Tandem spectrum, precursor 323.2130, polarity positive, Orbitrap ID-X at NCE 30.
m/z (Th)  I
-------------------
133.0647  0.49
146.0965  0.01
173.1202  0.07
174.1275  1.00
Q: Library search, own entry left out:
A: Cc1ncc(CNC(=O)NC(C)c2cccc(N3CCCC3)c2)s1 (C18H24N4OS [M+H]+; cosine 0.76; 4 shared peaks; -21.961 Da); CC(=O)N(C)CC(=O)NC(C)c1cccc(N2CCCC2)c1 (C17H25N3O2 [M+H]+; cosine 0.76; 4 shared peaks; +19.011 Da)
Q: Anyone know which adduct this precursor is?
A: [M+H]+
Q: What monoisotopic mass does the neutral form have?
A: 322.2045
Q: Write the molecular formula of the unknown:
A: C21H26N2O
Q: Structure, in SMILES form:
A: Cc1ccc(C(=O)NCCc2ccc3c(c2)CCCN3C)cc1C
